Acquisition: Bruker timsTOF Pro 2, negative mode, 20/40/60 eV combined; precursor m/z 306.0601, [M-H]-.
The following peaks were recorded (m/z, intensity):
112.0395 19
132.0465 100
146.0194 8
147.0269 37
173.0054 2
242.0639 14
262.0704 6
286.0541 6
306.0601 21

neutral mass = 307.0678
precursor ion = C15H13FNO3S-
formula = C15H14FNO3S
smiles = O=C(Cc1csc2ccccc12)N1CCC(F)(C(=O)O)C1
